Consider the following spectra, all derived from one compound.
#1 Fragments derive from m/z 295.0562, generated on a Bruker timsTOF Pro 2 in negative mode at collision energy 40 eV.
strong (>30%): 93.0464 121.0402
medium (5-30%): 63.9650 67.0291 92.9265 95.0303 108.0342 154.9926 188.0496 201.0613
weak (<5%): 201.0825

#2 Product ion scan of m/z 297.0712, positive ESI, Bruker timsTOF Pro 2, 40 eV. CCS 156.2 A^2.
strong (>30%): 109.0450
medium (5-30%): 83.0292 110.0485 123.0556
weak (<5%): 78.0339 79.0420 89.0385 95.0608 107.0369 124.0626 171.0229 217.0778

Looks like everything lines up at 296.0635 from 295.0562 as [M-H]-; 296.0639 from 297.0712 as [M+H]+ neutral.
FORMULA	C13H13FN2O3S
FRAGMENTS	from the [M-H]- precursor, 154.9926 C5H3N2O2S-, 121.0402 C6H5N2O-, 95.0303 C6H4F-
SMILES	O(C)c1cccnc1NS(=O)(=O)Cc1cccc(F)c1
